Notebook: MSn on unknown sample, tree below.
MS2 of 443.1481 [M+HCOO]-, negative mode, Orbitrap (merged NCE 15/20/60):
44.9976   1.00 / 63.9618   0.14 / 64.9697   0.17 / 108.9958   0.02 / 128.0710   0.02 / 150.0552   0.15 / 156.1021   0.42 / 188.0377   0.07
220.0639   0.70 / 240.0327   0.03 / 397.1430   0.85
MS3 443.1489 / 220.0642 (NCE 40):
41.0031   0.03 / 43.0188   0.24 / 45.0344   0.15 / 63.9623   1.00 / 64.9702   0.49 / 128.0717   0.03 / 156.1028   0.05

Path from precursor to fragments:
C19H27N2O8S-, minus C11H13NO4 gives C8H14NO4S-
Empirical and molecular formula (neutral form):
C18H26N2O6S
What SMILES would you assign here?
CCOC(=O)C1CCN(S(=O)(=O)CCNC(=O)c2ccc(OC)cc2)CC1
